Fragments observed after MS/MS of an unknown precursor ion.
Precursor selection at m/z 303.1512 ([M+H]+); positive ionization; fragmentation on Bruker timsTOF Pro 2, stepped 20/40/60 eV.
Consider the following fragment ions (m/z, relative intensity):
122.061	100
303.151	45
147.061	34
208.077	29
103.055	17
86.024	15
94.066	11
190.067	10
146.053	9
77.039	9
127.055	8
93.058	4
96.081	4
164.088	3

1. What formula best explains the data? C17H19FN2O2
2. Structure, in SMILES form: C1(c2cccc(F)c2)CC(O)CN1C(=O)c1c(C)ccn1C
3. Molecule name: 1-(1,3-dimethyl-1H-pyrrole-2-carbonyl)-5-(3-fluorophenyl)pyrrolidin-3-ol
